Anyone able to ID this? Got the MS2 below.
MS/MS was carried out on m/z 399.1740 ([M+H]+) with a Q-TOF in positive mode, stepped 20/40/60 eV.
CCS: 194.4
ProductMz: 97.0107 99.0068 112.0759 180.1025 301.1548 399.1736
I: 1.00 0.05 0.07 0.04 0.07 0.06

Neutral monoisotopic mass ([M+H]+): 399.1740 - 1.0073 = 398.1667 Da
Elemental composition C22H26N2O3S (+0.8 ppm, RDBE 11), picked from 116 formulas within 10 ppm.
Breaking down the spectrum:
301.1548 C17H21N2O3+, loss of C5H6S
180.1025 C10H14NO2+, loss of C12H13NOS
112.0759 C6H10NO+, loss of C16H17NO2S
97.0107 C5H5S+, loss of C17H22N2O3
We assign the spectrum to 1-cyclopropanecarbonyl-N-(4-methoxyphenyl)-N-[(thiophen-2-yl)methyl]piperidine-4-carboxamide, formula C22H26N2O3S, SMILES COc1ccc(N(Cc2cccs2)C(=O)C2CCN(C(=O)C3CC3)CC2)cc1.
